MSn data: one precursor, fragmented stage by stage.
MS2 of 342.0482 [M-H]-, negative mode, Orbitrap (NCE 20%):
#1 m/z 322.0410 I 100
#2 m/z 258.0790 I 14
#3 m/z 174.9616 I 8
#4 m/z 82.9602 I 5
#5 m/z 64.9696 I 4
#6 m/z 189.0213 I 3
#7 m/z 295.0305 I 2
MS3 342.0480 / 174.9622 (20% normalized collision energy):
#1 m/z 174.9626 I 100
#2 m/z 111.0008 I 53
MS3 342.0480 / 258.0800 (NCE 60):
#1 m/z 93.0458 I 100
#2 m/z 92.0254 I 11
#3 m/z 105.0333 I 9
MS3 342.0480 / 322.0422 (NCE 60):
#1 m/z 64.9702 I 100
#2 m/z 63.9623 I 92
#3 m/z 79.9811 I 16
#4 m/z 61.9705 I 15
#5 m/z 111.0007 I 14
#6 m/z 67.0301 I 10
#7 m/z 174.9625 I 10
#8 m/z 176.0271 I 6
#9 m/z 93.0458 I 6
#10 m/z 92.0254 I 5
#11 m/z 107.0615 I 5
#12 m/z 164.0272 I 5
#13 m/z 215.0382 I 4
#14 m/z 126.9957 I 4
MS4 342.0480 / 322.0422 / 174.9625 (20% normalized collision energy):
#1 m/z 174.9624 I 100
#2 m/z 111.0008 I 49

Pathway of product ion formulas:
C14H14ClFN3O2S-, minus C8H10FN3 gives C6H4ClO2S-
C14H14ClFN3O2S-, minus FH gives C14H13ClN3O2S-, minus C8H9N3 gives C6H4ClO2S-
formula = C14H15ClFN3O2S
smiles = O=S(=O)(c1cc(Cl)ccc1F)N1CCCC(c2ncc[nH]2)C1
